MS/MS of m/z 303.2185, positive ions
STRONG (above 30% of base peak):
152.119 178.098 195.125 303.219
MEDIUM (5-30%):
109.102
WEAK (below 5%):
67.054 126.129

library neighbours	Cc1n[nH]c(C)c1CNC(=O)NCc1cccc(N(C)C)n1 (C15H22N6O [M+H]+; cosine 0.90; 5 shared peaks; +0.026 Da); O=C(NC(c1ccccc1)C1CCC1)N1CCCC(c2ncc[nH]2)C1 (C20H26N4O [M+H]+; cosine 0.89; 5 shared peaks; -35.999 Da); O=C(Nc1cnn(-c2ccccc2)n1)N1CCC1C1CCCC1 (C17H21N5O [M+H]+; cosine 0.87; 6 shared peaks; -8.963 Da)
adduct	[M+H]+
formula	C17H26N4O
smiles	CN(C)Cc1ccnc(NC(=O)NC2CCCC3(CC3)C2)c1
name	1-{4-[(dimethylamino)methyl]pyridin-2-yl}-3-{spiro[2.5]octan-5-yl}urea
instrument	Bruker timsTOF Pro 2
collision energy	20 eV
ccs	184.4
